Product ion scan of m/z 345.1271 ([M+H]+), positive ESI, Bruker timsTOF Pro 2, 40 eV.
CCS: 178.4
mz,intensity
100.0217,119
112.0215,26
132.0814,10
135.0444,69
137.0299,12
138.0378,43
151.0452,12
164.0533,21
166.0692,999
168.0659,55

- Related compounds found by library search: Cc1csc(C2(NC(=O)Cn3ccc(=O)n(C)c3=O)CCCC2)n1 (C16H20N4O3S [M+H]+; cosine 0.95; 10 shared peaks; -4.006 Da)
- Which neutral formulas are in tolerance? C18H20N2O3S (+1.0 ppm), C10H19ClF2N6O3 (+6.7 ppm), C12H20ClF3N4O2 (-8.3 ppm); 80 CHNOPSFCl formulas within 10 ppm
- Which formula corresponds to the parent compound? C18H20N2O3S
- Library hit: 2-(1,3-dioxaindan-5-yl)-N-[1-(4-methyl-1,3-thiazol-2-yl)cyclopentyl]acetamide
- SMILES: c1c(CC(=O)NC2(c3nc(C)cs3)CCCC2)ccc2c1OCO2
